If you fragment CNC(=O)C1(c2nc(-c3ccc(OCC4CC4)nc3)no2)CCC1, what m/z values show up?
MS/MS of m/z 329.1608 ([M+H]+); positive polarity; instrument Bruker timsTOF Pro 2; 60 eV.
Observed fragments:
247.083;0.308 C11H11N4O3+|229.073;0.100 C11H9N4O2+|218.057;0.324|211.062;0.026 C11H7N4O+|204.041;0.345|200.046;0.060 C10H6N3O2+|186.031;0.077 C9H4N3O2+|137.035;1.000 C6H5N2O2+|136.052;0.076 C6H6N3O+|130.041;0.024 C7H4N3+|121.041;0.332 C6H5N2O+|119.025;0.284 C6H3N2O+|118.041;0.069 C6H4N3+|112.041;0.061|103.030;0.102 C6H3N2+|91.030;0.027 C5H3N2+|83.014;0.031
